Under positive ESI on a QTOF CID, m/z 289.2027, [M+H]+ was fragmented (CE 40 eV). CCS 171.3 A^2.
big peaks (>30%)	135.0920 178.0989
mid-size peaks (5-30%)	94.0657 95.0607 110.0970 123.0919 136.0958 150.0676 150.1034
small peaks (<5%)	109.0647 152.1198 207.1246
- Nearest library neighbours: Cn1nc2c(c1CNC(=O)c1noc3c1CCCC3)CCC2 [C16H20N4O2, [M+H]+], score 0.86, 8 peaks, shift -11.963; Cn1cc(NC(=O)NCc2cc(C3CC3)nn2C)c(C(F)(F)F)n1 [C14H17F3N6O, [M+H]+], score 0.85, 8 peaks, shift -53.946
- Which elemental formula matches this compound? C16H24N4O
- Which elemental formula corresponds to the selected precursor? C16H25N4O+
- Annotated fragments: 178.0989 C9H12N3O+, 150.1034 C8H12N3+, 150.0676 C7H8N3O+, 135.0920 C8H11N2+, 123.0919 C7H11N2+, 110.0970 C7H12N+, 95.0607 C5H7N2+, 94.0657 C6H8N+
- Tentative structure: Cn1nc(C2CC2)cc1CNC(=O)C1NCC12CCCC2
